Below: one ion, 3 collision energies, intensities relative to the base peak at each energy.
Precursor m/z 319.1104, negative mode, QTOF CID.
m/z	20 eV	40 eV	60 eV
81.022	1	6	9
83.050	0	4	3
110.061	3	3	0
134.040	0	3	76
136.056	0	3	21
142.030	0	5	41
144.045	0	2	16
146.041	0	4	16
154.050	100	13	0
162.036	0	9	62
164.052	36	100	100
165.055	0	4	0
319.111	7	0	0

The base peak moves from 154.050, C7H8NO3-, at the lowest energy to 164.052, C9H7FNO-, at the highest.
ADDUCT	[M-H]-
FORMULA	C16H17FN2O4
SMILES	O=C(CCN1C(=O)CCc2cc(F)ccc21)NC1(C(=O)O)CC1
